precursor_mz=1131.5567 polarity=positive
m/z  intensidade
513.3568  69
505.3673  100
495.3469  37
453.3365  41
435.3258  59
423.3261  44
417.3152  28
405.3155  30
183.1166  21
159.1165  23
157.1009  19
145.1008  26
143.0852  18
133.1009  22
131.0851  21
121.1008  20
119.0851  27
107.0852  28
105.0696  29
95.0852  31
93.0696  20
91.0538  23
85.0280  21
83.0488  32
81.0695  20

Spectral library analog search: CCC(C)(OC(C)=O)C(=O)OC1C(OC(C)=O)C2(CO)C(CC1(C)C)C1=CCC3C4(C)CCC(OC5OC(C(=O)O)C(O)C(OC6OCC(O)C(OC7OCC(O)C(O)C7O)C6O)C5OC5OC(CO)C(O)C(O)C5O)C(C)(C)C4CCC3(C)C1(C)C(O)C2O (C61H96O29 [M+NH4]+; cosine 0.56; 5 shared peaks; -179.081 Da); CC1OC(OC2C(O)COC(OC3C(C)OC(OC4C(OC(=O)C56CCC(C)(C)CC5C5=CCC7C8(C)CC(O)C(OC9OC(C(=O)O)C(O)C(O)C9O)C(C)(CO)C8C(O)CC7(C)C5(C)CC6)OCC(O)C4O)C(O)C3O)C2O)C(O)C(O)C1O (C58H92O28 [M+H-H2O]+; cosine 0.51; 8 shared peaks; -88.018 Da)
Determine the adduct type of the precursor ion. [M+H]+
Monoisotopic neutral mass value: 1130.5509
Candidate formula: C55H86O24
Sum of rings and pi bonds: 13
Natural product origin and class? Terpenoids; Triterpenoids; Oleanane triterpenoids
Identify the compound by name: beta-Escin
Canonical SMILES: CC=C(C)C(=O)OC1C(OC(C)=O)C2(CO)C(O)CC3(C)C(=CCC4C5(C)CCC(OC6OC(C(=O)O)C(OC7OC(CO)C(O)C(O)C7O)C(O)C6OC6OC(CO)C(O)C(O)C6O)C(C)(CO)C5CCC43C)C2CC1(C)C
Which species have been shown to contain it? Aesculus hippocastanum, Aesculus chinensis and 2 more
Instrument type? Orbitrap ID-X, MSn scans merged into one pseudo-MS2
Which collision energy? stepped or merged NCE 15/20/40/60
